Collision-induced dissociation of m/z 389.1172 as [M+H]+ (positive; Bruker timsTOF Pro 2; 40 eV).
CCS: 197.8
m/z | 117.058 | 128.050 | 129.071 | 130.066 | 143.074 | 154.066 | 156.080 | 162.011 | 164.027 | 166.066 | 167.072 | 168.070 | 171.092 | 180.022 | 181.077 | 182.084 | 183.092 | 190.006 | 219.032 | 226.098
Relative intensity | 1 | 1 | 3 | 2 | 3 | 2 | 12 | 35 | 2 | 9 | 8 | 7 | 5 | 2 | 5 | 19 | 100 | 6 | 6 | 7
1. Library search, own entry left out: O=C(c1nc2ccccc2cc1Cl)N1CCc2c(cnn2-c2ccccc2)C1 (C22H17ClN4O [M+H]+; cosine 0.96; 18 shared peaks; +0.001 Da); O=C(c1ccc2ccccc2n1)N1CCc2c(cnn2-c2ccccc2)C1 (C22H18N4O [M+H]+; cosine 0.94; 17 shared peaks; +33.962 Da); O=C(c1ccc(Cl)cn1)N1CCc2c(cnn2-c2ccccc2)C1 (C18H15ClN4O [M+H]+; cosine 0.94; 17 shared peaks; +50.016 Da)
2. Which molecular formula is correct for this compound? C22H17ClN4O
3. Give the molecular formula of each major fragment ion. 183.092 C12H11N2+, 182.084 C12H10N2+, 166.066 C12H8N+, 162.011 C9H5ClN+, 156.080 C11H10N+
4. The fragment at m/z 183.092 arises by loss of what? C10H7ClN2O
5. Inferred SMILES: c12cnn(-c3ccccc3)c1CCN(C(=O)c1ccc3ccc(Cl)cc3n1)C2
